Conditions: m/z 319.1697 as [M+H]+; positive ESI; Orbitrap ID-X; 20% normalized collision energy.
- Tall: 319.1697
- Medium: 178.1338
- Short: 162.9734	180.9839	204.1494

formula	C15H22N6S
precursor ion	C15H23N6S+
fragments	178.1338 C10H16N3+
groups	piperazine
smiles	Cc1nnc(N2CCN(c3ccc(C(C)(C)C)nn3)CC2)s1
